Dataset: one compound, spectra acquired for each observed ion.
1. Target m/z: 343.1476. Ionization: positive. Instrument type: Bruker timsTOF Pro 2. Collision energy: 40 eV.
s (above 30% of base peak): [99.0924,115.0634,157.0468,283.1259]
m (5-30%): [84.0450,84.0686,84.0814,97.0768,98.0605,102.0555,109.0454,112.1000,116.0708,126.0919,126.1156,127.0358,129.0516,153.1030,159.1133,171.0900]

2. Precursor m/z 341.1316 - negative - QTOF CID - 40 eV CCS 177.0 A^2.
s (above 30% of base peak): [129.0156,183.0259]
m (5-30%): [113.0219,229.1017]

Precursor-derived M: 342.1403 from 343.1476 as [M+H]+; 342.1389 from 341.1316 as [M-H]-.
What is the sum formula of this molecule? C16H20F2N2O4
Assign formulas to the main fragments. from the [M+H]+ precursor, 283.1259 C14H17F2N2O2+, 157.0468 C8H7F2O+, 115.0634 C5H9NO2+, 102.0555 C4H8NO2+, 99.0924 C5H11N2+
Structure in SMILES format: C(=O)(O)CCN1CCN(C(=O)C(C)Oc2cccc(F)c2F)CC1
